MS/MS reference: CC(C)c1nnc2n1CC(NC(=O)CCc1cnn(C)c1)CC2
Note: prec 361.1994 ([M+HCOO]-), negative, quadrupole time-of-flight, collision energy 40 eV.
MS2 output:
mz 179.1301 intens 999; mz 152.0819 intens 598;
mz 315.1962 intens 535; mz 162.1025 intens 257;
mz 221.1433 intens 154; mz 150.1041 intens 87;
mz 108.0577 intens 71; mz 124.0866 intens 70;
mz 316.1914 intens 67; mz 134.0721 intens 57
